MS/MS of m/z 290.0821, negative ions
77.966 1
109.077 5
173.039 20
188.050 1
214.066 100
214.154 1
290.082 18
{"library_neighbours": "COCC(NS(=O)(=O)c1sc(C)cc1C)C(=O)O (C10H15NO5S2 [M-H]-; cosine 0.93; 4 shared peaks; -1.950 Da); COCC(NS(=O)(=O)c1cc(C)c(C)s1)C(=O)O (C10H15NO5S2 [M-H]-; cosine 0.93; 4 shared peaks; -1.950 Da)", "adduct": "[M-H]-", "formula": "C10H17N3O5S", "precursor_ion": "C10H16N3O5S-", "fragments": "214.066 C8H12N3O2S-, 173.039 C6H9N2O2S-, 109.077 C6H9N2-", "smiles": "COCC(NS(=O)(=O)c1cnn(C(C)C)c1)C(=O)O", "instrument": "Bruker timsTOF Pro 2", "collision_energy": "20 eV", "ccs": "161.8"}
